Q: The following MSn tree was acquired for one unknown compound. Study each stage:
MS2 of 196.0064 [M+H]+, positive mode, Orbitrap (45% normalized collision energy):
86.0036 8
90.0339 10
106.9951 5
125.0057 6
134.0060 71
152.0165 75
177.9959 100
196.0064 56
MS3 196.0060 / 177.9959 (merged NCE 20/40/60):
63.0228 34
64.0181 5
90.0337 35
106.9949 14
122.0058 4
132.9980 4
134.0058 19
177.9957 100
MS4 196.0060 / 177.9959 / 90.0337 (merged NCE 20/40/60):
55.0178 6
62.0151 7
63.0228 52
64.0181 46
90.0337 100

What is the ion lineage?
C8H6NO3S+, minus H2O gives C8H4NO2S+
{"formula": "C8H5NO3S", "smiles": "O=C(O)c1cc2cc[nH]c(=O)c2s1"}
